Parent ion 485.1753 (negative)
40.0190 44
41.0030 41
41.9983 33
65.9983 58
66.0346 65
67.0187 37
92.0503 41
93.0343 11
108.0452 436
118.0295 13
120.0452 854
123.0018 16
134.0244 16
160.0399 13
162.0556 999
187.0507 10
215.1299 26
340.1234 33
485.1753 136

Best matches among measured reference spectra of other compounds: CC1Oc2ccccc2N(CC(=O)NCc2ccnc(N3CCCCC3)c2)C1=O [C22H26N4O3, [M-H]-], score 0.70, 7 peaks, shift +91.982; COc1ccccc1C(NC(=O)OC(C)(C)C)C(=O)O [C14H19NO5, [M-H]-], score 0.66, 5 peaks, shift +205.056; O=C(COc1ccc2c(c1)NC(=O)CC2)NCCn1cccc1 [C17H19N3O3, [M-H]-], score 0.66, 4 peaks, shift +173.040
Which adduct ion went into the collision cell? [M-H]-
What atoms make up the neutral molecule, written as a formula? C26H26N6O2S
Key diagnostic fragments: 41.9983 = cyanate
To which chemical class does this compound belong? Piperazines
Title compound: Olmutinib
In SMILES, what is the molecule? C=CC(=O)Nc1cccc(Oc2nc(Nc3ccc(N4CCN(C)CC4)cc3)nc3ccsc23)c1
Instrument: Orbitrap ID-X, MSn scans merged into one pseudo-MS2
Collision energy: NCE 20/40/45/60 merged
